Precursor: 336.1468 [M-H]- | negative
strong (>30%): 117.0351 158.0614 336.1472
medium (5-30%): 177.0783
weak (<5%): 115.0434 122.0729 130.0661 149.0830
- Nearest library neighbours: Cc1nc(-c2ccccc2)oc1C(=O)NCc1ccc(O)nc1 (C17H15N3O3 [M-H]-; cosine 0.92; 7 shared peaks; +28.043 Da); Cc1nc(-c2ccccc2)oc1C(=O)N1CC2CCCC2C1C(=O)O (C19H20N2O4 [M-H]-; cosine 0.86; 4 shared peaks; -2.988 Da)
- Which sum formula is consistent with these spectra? C18H19N5O2
- Fragmentation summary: 177.0783 C8H9N4O-, 158.0614 C10H8NO-
- Compound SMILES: Cc1nc(-c2ccccc2)oc1C(=O)NCc1nnc2n1CCCC2
- Instrument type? Bruker timsTOF Pro 2
- Energy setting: stepped 20/40/60 eV
- CCS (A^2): 189.8
